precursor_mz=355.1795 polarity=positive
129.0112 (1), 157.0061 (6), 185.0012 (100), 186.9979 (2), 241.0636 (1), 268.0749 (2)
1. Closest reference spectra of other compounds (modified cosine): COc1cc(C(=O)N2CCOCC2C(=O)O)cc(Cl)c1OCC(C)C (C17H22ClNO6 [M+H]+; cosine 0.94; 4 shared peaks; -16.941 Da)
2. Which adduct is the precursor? [M+H]+
3. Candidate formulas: C16H32ClO4P (-1.3 ppm), C24H22N2O (-2.8 ppm), C18H27ClN2O3 (+3.4 ppm); 51 CHNOPSFCl formulas within 10 ppm
4. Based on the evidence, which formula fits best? C18H27ClN2O3
5. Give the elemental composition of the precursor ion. C18H28ClN2O3+
6. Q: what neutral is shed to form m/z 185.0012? C10H22N2
7. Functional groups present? amide; methoxy; secondary amine; benzene ring; piperidine; aryl chloride
8. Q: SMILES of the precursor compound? CNC1CCCN(C(=O)c2cc(Cl)c(OCC(C)C)c(OC)c2)C1
9. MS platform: Bruker timsTOF Pro 2
10. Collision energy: 40 eV
11. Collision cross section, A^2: 194.8
